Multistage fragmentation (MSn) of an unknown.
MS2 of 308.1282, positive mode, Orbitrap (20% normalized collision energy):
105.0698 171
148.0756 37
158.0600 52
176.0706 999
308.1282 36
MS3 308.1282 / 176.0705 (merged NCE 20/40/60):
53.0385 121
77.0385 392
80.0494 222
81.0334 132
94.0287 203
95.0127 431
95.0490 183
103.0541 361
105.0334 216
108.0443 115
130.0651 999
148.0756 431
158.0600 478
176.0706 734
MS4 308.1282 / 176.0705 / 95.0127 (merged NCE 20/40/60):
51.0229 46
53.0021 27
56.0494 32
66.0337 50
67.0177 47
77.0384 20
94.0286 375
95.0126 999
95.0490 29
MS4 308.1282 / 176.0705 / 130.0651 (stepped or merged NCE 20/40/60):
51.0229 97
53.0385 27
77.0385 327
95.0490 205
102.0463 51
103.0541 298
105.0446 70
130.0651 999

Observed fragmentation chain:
C19H18NO3+, minus C9H8O gives C10H10NO2+, minus C5H7N gives C5H3O2+
C19H18NO3+, minus C9H8O gives C10H10NO2+, minus CH2O2 gives C9H8N+
1. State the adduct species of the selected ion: [M+H-H2O]+
2. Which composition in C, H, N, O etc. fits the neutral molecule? C19H19NO4
3. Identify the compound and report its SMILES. Cc1cccc(CC(=O)NCC(O)c2ccc(-c3ccco3)o2)c1
